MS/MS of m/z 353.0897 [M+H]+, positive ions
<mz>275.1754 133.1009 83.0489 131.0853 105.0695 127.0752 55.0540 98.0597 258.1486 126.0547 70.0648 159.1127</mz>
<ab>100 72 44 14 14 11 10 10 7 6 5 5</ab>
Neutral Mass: 352.0826
Formula: C16H17ClN2O5
Smiles: O=C(Cn1c(=O)oc2cc(Cl)ccc21)N1CCC2(CC1)OCCO2
Name: 6-CHLORO-3-(2-{1,4-DIOXA-8-AZASPIRO[4.5]DECAN-8-YL}-2-OXOETHYL)-2,3-DIHYDRO-1,3-BENZOXAZOL-2-ONE
Instrument: Orbitrap ID-X
Collision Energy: merged NCE 15/20/60
